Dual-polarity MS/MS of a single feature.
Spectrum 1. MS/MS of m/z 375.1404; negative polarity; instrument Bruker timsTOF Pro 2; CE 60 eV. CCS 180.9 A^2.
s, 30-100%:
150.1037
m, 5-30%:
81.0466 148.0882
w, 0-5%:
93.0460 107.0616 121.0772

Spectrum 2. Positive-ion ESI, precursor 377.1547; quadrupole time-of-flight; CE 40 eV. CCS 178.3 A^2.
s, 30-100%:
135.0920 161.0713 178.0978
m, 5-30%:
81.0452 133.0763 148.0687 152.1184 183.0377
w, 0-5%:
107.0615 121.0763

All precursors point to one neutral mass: 376.1477 from 375.1404 as [M-H]-; 376.1474 from 377.1547 as [M+H]+.
Formula	C19H22ClFN4O
Fragments	from the [M-H]- precursor, 150.1037 C8H12N3-; 148.0882 C8H10N3-; 93.0460 C5H5N2-
Smiles	C1CC1(CNC(=O)N1CCCC(c2ccn[nH]2)C1)c1ccc(F)cc1Cl
Name	N-{[1-(2-chloro-4-fluorophenyl)cyclopropyl]methyl}-3-(1H-pyrazol-5-yl)piperidine-1-carboxamide
